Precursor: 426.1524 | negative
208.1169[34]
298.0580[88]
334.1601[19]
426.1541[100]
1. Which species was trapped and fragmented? [M-H]-
2. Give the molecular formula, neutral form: C19H29N3O4S2
3. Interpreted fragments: 298.0580 C13H16NO3S2-
4. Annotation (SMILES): CC(=O)N1CCN(C(=O)C(C)S(=O)(=O)Cc2csc(C3CCCCC3)n2)CC1
5. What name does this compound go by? 1-(4-acetylpiperazin-1-yl)-2-[(2-cyclohexyl-1,3-thiazol-4-yl)methanesulfonyl]propan-1-one
6. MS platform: Bruker timsTOF Pro 2
7. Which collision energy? 20 eV
8. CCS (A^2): 201.5
